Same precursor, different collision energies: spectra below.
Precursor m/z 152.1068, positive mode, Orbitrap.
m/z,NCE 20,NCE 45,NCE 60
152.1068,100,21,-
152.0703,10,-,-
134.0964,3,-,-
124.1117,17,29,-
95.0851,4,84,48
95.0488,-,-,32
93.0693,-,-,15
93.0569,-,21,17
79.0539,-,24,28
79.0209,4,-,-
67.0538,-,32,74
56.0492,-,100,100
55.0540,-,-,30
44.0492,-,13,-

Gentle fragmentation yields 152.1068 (C9H14NO+) as the main ion, while stronger fragmentation makes 56.0492 (C3H6N+) the main ion.
adduct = [M+H-H2O]+
formula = C9H15NO2
name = 3-azabicyclo[3.3.1]nonane-9-carboxylic acid
smiles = O=C(O)C1C2CCCC1CNC2
